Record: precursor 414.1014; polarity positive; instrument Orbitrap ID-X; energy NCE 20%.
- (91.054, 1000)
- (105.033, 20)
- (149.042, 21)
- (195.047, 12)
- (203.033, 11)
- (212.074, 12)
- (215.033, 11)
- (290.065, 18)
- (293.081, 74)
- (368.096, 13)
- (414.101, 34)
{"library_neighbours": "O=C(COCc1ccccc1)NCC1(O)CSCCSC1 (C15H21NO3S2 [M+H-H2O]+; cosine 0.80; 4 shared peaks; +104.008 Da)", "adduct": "[M+H]+", "formula": "C21H19NO6S", "fragments": "91.054 C7H7+", "rdbe": "13", "class": "Carboxylic acids and derivatives", "groups": "carboxylic acid, amide, phenol, thioether, benzene ring", "smiles": "O=C(Cc1cc(=O)oc2cc(O)ccc12)NC(CSCc1ccccc1)C(=O)O", "name": "EiM07-29661"}
